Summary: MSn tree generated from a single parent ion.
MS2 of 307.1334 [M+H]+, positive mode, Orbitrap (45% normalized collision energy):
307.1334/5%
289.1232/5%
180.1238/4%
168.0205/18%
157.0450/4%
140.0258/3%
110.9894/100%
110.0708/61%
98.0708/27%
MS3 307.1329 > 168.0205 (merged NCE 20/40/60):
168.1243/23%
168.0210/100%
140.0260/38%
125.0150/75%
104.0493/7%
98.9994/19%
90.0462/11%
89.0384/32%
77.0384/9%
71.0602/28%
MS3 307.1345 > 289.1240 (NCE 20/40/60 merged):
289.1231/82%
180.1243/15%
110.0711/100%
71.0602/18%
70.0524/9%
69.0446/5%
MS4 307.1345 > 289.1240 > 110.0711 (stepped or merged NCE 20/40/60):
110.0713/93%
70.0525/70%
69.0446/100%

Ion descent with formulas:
C13H19N6OS+ -(H2O)-> C13H17N6S+
{"formula": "C13H18N6OS", "smiles": "CN(C)c1nc(CNC(=O)c2ccsc2)nc(N(C)C)n1"}
